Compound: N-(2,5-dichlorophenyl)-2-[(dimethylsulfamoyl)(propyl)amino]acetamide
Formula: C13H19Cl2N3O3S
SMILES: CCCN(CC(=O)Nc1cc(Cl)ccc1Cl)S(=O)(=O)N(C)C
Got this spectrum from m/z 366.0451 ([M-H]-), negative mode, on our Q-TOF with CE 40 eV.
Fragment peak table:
165.0699;100 [C5H13N2O2S-] 108.0127;77 [C2H6NO2S-] 64.9699;24 [HO2S-] 121.0202;20 [C3H7NO2S-] 63.9623;17 [O2S-] 159.9717;5 [C6H4Cl2N-] 122.0289;4 [C3H8NO2S-].
